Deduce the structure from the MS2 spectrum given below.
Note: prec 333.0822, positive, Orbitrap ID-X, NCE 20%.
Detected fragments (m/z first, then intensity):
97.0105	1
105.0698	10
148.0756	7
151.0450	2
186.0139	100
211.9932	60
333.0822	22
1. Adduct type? [M+H]+
2. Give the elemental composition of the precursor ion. C17H18ClN2OS+
3. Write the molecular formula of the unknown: C17H17ClN2OS
4. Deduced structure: CCn1c(C(=O)NCCc2ccccc2)cc2sc(Cl)cc21
5. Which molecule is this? 2-chloro-4-ethyl-N-(2-phenylethyl)-4H-thieno[3,2-b]pyrrole-5-carboxamide
